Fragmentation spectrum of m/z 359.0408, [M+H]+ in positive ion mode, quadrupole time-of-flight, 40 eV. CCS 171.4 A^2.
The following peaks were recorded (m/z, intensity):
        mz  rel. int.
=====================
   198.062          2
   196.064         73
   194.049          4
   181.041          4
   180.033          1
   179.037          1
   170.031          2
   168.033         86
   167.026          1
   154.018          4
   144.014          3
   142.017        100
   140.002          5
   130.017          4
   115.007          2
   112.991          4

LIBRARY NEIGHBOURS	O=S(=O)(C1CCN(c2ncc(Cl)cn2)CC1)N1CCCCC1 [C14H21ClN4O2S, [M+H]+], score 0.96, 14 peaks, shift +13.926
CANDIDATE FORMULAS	C13H15ClN4O2S2 (+2.9 ppm), C10H10F4N4O4S (-6.6 ppm), C9H17ClF2O8S (+9.6 ppm); 166 CHNOPSFCl formulas within 10 ppm
FORMULA	C13H15ClN4O2S2
GROUPS	sulfonamide, piperidine, thiophene, pyrimidine, aryl chloride
SMILES	O=S(=O)(NC1CCN(c2ncc(Cl)cn2)CC1)c1cccs1
